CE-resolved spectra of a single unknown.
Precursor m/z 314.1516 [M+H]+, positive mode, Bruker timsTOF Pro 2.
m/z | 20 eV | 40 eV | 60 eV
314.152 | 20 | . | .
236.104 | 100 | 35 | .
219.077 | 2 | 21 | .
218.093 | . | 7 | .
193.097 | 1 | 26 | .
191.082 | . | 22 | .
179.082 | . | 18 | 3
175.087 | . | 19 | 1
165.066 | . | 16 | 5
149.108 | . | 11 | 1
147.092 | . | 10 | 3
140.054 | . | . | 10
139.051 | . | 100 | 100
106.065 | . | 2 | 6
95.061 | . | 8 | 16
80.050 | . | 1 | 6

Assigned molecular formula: C14H20FN3O4
Which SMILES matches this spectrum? Cn1nc(C2CCCN(C(=O)OCCCF)C2)cc1C(=O)O
